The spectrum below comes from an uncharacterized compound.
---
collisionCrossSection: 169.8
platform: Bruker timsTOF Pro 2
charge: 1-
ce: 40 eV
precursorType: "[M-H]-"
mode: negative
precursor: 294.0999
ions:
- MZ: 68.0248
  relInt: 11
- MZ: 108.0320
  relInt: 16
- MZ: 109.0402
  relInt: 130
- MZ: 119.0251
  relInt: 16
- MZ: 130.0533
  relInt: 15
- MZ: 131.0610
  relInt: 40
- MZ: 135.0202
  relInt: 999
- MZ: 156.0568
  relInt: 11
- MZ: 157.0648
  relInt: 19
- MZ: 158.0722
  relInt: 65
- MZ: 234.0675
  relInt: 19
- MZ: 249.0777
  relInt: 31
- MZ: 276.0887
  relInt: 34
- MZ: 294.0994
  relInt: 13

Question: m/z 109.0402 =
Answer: C5H5N2O-
Question: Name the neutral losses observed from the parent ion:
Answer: H2O (water) to 276.0887; CH3NO (formamide (or NH3 + CO)) to 249.0777
Question: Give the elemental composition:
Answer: C15H13N5O2
Question: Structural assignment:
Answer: Cc1cc(-n2cncn2)ccc1C(=O)Nc1cnccc1O
